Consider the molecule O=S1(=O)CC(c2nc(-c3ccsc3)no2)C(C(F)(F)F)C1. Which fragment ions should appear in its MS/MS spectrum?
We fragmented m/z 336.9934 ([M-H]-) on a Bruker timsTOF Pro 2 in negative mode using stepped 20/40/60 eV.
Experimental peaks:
mass & Relative & annotation \\
113.003 & 6 &  \\
113.005 & 7 &  \\
144.027 & 100 &  \\
201.012 & 37 &  \\
249.013 & 35 &  \\
269.017 & 26 &  \\
270.022 & 16 &  \\
273.030 & 14 & C11H8F3N2OS- \\
